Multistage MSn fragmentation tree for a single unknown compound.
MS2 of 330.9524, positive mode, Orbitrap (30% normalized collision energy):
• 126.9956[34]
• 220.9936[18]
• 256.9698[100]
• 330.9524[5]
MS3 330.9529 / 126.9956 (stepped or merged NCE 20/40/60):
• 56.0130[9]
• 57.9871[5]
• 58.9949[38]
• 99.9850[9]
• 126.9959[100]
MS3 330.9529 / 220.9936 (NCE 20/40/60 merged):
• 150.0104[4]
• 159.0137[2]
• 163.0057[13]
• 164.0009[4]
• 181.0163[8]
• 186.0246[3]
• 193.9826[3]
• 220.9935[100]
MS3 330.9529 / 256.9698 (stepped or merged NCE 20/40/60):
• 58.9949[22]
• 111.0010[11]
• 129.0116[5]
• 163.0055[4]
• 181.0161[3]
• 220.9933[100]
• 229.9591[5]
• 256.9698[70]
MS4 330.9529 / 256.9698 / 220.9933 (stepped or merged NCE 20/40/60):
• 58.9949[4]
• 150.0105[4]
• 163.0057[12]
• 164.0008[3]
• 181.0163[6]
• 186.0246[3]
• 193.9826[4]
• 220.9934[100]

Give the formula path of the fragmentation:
C12H9Cl2N2OS2+, minus C8H6Cl2S gives C4H3N2OS+
C12H9Cl2N2OS2+, minus C2H3ClOS gives C10H6ClN2S+
C12H9Cl2N2OS2+, minus C2H2OS gives C10H7Cl2N2S+, minus ClH gives C10H6ClN2S+
Q: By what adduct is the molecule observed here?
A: [M+H]+
Q: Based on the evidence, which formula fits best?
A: C12H8Cl2N2OS2
Q: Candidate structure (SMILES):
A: O=C1CSC(c2ccc(Cl)cc2Cl)N1c1nccs1
Q: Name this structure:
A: 2-(2,4-dichlorophenyl)-3-(1,3-thiazol-2-yl)-1,3-thiazolidin-4-one
